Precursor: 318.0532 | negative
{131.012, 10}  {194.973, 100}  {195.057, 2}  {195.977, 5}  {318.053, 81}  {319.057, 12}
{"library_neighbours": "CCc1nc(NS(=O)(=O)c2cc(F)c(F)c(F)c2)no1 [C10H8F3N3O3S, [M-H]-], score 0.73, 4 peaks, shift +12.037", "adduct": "[M-H]-", "neutral_mass": "319.0602", "candidate_formulas": "C12H12F3N3O2S (+0.8 ppm), C7H13ClF3N7S (+3.4 ppm), C9H13N5O6S (+5.7 ppm), C10H11F6N3S (+8.4 ppm); 75 CHNOPSFCl formulas within 10 ppm", "formula": "C12H12F3N3O2S", "smiles": "c1c(S(=O)(=O)Nc2cc(C(C)C)n[nH]2)cc(F)c(F)c1F", "instrument": "Bruker timsTOF Pro 2", "collision_energy": "20 eV", "ccs": "163.7"}
